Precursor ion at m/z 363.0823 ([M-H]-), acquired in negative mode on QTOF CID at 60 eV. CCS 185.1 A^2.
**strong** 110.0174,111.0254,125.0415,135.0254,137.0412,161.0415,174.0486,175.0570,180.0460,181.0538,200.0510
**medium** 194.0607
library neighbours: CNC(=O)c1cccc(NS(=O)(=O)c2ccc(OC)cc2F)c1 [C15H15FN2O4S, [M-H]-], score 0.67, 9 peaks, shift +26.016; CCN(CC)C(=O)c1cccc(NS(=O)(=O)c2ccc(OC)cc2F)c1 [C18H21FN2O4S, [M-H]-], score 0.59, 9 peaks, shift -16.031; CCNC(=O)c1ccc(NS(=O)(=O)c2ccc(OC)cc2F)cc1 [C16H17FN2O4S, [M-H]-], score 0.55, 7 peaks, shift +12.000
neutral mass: 364.0893
candidate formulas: C17H17FN2O4S (+0.7 ppm), C20H13F5O (+2.5 ppm), C16H20F3O2PS (+6.1 ppm), C13H19ClFN4O3P (+7.8 ppm); 137 CHNOPSFCl formulas within 10 ppm
formula: C17H17FN2O4S
fragments: 125.0415 C7H6FO-, 111.0254 C6H4FO-, 110.0174 C6H3FO-
groups: amide; methoxy; aniline nitrogen; sulfonamide; benzene ring; aryl fluoride
smiles: COc1ccc(S(=O)(=O)Nc2cccc(C(=O)NC3CC3)c2)c(F)c1
name: N-cyclopropyl-3-(2-fluoro-4-methoxybenzenesulfonamido)benzamide
